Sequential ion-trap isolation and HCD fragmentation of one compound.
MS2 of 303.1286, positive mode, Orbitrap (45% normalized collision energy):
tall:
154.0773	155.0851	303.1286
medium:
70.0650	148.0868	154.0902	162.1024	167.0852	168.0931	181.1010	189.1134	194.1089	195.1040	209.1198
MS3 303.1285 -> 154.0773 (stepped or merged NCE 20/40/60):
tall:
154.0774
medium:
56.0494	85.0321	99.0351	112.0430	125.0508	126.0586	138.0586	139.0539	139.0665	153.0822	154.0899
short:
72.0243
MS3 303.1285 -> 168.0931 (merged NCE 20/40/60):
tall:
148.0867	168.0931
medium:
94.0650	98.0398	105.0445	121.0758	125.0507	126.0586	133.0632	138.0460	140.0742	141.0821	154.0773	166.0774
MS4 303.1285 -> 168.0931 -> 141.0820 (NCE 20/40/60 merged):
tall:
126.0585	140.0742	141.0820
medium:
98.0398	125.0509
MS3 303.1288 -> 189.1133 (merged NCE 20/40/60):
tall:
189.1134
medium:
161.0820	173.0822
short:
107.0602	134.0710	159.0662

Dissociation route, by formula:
C12H20FN4O2S+ -(C5H11NO2S)-> C7H9FN3+
C12H20FN4O2S+ -(C4H9NO2S)-> C8H11FN3+ -(CHN)-> C7H10FN2+
C12H20FN4O2S+ -(C2H7FO2S)-> C10H13N4+
1. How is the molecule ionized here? [M+H]+
2. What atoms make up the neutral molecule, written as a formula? C12H19FN4O2S
3. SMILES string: CCc1ncnc(N2CCC(N(C)S(C)(=O)=O)C2)c1F
